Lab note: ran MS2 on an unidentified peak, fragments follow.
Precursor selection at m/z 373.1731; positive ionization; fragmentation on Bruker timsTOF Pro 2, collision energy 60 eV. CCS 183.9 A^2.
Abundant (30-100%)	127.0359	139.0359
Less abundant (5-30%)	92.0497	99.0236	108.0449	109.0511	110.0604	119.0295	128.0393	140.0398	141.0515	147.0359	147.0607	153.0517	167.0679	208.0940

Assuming [M+H]+, subtracting the adduct gives 373.1731 - 1.0073 = 372.1658 Da for the neutral.
82 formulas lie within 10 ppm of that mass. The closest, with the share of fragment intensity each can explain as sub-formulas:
C18H23F3N2O3 -0.7 ppm, 98%
C21H22F2N2O2 +2.4 ppm, 98%
C16H23ClF2N6 +4.7 ppm, 98%
C21H22F2N2O2 and C18H23F3N2O3 explain the fragments about equally well. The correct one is C21H22F2N2O2 (+2.4 ppm, RDBE 11).
Diagnostic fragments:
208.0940 C12H12F2N+, loss of C9H11NO2
167.0679 C10H9F2+, loss of C11H14N2O2
153.0517 C9H7F2+, loss of C12H16N2O2
139.0359 C8H5F2+, loss of C13H18N2O2
127.0359 C7H5F2+, loss of C14H18N2O2
119.0295 C8H4F+, loss of C13H19FN2O2
108.0449 C6H6NO+, loss of C15H17F2NO
These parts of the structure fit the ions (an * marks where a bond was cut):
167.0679 *C1(c2ccc(F)cc2F)CCC1
108.0449 *OCc1ccncc1
Our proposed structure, O=C(N1CCC(OCc2ccncc2)C1)C1(c2ccc(F)cc2F)CCC1, matches the formula C21H22F2N2O2.
Note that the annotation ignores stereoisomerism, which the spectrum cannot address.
